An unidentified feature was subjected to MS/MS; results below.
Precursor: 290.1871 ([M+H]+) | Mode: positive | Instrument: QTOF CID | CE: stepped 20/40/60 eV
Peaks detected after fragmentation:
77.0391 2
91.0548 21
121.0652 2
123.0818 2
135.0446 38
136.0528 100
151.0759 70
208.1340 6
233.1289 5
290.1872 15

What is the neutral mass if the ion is [M+H]+? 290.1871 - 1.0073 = 289.1798 Da.
Accurate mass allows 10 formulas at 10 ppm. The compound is C16H23N3O2 (+2.8 ppm, 7 rings plus double bonds).
So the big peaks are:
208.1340 C12H18NO2+, loss of C4H6N2
151.0759 C9H11O2+, loss of C7H13N3
135.0446 C8H7O2+, loss of C8H17N3
91.0548 C7H7+, loss of C9H17N3O2; benzyl/tropylium
Possible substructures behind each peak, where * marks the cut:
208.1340 *CC(C)NCc1cccc(OC)c1OC
151.0759 *Cc1cccc(OC)c1OC
135.0446 *c1cccc(OC)c1OC
The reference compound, COc1cccc(CNC(C)Cn2cc(C)cn2)c1OC, has the formula C16H23N3O2.
